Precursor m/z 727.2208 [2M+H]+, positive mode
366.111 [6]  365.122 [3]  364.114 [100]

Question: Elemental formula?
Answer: C14H19F2N3O4S
Question: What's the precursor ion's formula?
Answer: C28H39F4N6O8S2+
Question: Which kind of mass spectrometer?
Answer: Bruker timsTOF Pro 2
Question: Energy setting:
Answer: 20 eV
Question: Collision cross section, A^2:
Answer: 247.5
